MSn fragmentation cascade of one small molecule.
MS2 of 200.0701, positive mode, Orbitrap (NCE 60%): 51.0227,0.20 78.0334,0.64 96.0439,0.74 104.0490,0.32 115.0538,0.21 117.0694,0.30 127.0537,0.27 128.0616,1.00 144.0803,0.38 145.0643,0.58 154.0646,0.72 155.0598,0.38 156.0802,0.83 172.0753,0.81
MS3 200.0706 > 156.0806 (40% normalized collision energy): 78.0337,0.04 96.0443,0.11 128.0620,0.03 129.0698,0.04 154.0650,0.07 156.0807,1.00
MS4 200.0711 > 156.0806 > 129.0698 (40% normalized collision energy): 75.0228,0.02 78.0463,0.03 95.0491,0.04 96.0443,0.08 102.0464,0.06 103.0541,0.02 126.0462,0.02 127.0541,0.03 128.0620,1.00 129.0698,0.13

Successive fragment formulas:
C12H10NO2+ -(CO2)-> C11H10N+ -(CHN)-> C10H9+
Precursor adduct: [M+H]+. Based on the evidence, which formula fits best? C12H9NO2. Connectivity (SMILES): O=C(O)c1ccncc1-c1ccccc1. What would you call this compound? 3-Phenylisonicotinic acid.
